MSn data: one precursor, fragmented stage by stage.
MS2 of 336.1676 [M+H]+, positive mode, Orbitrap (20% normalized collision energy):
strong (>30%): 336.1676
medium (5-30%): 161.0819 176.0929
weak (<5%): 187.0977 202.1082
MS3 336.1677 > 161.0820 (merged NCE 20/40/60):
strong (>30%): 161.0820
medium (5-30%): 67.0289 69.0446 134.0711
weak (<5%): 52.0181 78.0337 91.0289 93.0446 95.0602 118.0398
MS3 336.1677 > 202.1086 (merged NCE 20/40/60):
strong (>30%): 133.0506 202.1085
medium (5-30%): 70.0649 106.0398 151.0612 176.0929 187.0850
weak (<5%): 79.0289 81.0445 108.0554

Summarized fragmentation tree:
C16H18N9+ -(C8H9N5)-> C8H9N4+
C16H18N9+ -(C6H6N4)-> C10H12N5+
formula: C16H17N9
smiles: c1cc2nc(N3CCN(c4ncnc5c4ncn5C)CC3)ccn2n1
